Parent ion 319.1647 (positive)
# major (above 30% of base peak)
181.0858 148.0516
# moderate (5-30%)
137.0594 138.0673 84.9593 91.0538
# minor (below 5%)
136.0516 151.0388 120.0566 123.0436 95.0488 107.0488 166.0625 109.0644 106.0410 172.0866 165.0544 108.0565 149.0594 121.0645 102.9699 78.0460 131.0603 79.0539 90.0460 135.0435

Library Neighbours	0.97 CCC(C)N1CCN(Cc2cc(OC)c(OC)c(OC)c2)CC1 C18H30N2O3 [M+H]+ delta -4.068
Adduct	[M+H]+
Formula	C17H22N2O4
Smiles	COc1cc(CNCCOc2ccccn2)cc(OC)c1OC
Name	2-(2-pyridinyloxy)-N-(3,4,5-trimethoxybenzyl)ethanamine
Instrument	Orbitrap ID-X
Collision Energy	NCE 60%
